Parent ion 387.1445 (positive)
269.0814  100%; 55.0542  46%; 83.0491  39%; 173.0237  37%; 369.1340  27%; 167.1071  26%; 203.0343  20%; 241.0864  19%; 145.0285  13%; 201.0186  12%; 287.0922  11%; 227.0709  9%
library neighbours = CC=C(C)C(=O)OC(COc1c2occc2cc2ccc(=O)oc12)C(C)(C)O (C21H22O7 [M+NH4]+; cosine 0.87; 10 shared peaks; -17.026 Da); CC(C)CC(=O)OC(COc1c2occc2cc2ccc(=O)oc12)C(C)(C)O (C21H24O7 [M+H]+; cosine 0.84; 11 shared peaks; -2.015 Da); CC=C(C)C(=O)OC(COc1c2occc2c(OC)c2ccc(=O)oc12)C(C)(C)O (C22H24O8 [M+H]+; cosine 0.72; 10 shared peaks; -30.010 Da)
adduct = [M+H]+
formula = C21H22O7
smiles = CC=C(C)C(=O)OC(C)(C)C(O)COc1c2occc2cc2ccc(=O)oc12
instrument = Orbitrap ID-X
collision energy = stepped or merged NCE 15/20/60
